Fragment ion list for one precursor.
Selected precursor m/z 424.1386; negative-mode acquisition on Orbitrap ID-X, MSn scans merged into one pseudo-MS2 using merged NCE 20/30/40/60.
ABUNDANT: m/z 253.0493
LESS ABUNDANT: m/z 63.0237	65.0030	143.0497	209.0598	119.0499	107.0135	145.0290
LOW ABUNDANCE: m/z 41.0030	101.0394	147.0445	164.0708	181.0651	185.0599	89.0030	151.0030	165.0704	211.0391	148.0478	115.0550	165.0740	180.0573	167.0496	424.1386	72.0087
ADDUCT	[M-H]-
NEUTRAL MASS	425.1475
FORMULA	C23H23NO7
SMILES	CC(C)CC(NC(=O)COc1cc(O)c2c(=O)cc(-c3ccccc3)oc2c1)C(=O)O
